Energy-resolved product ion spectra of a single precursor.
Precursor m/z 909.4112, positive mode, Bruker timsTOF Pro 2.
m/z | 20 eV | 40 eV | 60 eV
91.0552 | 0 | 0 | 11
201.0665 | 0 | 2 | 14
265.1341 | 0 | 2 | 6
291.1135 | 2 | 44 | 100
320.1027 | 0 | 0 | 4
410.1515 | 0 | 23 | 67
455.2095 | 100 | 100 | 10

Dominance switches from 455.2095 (C27H27N4O3+) to 291.1135 (C18H15N2O2+) across the collision energy range.
adduct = [2M+H]+
fragments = 455.2095 C27H27N4O3+, 410.1515 C25H20N3O3+, 291.1135 C18H15N2O2+, 201.0665 C11H9N2O2+, 91.0552 C7H7+
formula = C27H26N4O3
smiles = CCNC(=O)c1cccc(NC(=O)c2cn(Cc3ccccc3)nc2-c2cccc(OC)c2)c1
name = 1-benzyl-N-[3-(ethylcarbamoyl)phenyl]-3-(3-methoxyphenyl)-1H-pyrazole-4-carboxamide
